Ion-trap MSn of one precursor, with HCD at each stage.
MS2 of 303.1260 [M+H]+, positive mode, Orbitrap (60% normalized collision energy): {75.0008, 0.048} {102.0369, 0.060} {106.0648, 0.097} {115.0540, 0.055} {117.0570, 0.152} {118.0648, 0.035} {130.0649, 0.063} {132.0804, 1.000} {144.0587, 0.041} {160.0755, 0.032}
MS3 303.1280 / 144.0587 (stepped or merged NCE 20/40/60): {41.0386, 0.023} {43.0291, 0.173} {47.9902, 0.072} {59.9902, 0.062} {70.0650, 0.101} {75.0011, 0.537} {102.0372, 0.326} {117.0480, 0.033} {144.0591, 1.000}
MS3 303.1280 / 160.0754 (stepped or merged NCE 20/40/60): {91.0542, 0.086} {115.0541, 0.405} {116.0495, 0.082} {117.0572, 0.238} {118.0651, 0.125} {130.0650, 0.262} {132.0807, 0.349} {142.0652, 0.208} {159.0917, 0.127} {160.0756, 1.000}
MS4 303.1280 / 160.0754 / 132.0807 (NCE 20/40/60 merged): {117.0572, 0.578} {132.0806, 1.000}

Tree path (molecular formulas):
C15H19N4OS+, minus C10H9NO gives C5H10N3S+
C15H19N4OS+, minus C5H9N3S gives C10H10NO+, minus CO gives C9H10N+
formula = C15H18N4OS
smiles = CCCc1nsc(NC2CCc3ccccc3NC2=O)n1
